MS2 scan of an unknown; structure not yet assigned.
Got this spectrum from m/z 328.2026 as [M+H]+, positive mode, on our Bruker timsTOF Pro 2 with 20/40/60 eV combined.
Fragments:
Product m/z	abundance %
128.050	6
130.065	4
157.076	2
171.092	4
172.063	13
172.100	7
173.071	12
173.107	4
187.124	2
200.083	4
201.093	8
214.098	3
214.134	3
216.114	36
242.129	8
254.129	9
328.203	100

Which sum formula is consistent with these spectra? C19H25N3O2
Suggested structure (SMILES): CN(C)c1cc(C(=O)NC2CCOC(C)(C)C2)c2ccccc2n1
